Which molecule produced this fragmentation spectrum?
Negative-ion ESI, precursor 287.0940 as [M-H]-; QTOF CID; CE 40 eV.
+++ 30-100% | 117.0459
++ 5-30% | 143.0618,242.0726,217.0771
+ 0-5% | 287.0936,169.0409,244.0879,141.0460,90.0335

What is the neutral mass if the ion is [M-H]-? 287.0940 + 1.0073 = 288.1013 Da.
Entry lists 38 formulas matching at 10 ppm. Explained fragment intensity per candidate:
C17H12N4O +0.6 ppm, 99%
C9H16N6O3S +2.8 ppm, 98%
C14H13FN4O2 -3.4 ppm, 92%
C10H9FN10 +5.9 ppm, 88%
The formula C17H12N4O best accounts for the observed fragments, at +0.6 ppm and RDBE 14.
Given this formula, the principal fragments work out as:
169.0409 C10H5N2O-, loss of C7H6N2
143.0618 C9H7N2-, loss of C8H4N2O
117.0459 C7H5N2-, loss of C10H6N2O
Portions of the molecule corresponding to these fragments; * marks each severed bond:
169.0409 *C(=O)Nc1cnc2ccccc2c1
143.0618 *Nc1cnc2ccccc2c1
117.0459 *c1cccc2cn[nH]c12
Hit: N-(quinolin-3-yl)-1H-indazole-7-carboxamide, C17H12N4O, O=C(Nc1cnc2ccccc2c1)c1cccc2cn[nH]c12
